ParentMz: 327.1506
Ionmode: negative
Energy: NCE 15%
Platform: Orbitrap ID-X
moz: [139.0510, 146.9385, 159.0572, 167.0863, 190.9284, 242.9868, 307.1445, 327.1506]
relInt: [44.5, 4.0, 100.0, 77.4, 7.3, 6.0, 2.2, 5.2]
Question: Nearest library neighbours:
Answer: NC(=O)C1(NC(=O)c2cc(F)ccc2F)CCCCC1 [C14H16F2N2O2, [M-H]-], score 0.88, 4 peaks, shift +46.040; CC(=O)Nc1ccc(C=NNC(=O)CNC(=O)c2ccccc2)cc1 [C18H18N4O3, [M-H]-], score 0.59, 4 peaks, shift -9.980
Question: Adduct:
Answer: [M-H]-
Question: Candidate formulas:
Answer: C22H20N2O (+1.0 ppm), C12H29N2O4PS (-2.1 ppm), C19H21FN2O2 (-2.5 ppm), C20H25O2P (-4.1 ppm); 23 CHNOPSFCl formulas within 5 ppm
Question: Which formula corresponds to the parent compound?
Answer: C19H21FN2O2
Question: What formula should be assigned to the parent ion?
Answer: C19H20FN2O2-
Question: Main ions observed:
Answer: 167.0863 C13H11-; 159.0572 C6H8FN2O2-; 139.0510 C6H7N2O2-
Question: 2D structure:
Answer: CC(NC(=O)C(c1ccccc1)c1ccccc1)C(=O)NCCF
